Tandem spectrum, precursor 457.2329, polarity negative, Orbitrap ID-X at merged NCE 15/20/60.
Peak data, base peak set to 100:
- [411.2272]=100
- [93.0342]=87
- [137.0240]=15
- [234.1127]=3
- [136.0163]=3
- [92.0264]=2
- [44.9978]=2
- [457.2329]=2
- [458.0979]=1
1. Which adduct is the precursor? [M+HCOO]-
2. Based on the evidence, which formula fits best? C24H32N2O4
3. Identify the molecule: trans-AUCB
4. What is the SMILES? O=C(NC1CCC(Oc2ccc(C(=O)O)cc2)CC1)NC12CC3CC(CC(C3)C1)C2
